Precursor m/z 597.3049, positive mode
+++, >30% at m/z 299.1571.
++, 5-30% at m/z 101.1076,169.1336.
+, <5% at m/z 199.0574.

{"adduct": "[2M+H]+", "neutral_mass": "298.1493", "formula": "C15H20F2N2O2", "precursor_ion": "C30H41F4N4O4+", "rdbe": "6", "smiles": "CC1CN(C(=O)CCCOc2ccc(F)cc2F)CCN1", "instrument": "Bruker timsTOF Pro 2", "collision_energy": "stepped 20/40/60 eV", "ccs": "236.7"}
